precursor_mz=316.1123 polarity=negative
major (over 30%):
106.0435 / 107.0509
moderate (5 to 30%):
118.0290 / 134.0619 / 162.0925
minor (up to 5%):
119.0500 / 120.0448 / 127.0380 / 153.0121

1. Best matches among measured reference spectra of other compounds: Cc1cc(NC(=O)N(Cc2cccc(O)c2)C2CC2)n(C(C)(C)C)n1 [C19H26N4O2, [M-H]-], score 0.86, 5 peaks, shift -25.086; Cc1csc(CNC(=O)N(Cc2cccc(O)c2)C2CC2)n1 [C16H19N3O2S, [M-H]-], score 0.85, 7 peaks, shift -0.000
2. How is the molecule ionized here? [M-H]-
3. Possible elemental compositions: C15H21ClFNO3 (+0.6 ppm), C16H19N3O2S (-0.7 ppm), C16H16F5N (-2.3 ppm), C10H22Cl2FN5O (+3.3 ppm), C13H21Cl2N5 (+6.9 ppm); 49 CHNOPSFCl formulas within 10 ppm
4. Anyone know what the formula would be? C16H19N3O2S
5. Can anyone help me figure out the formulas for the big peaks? 162.0925 C10H12NO-, 153.0121 C6H5N2OS-, 134.0619 C8H8NO-, 118.0290 C7H4NO-, 107.0509 C7H7O-
6. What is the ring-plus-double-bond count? 9
7. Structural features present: phenol; urea; benzene ring; thiazole
8. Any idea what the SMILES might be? Cc1nc(CNC(=O)N(Cc2cccc(O)c2)C2CC2)cs1
9. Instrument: Bruker timsTOF Pro 2
10. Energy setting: 40 eV
11. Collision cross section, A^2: 176.9
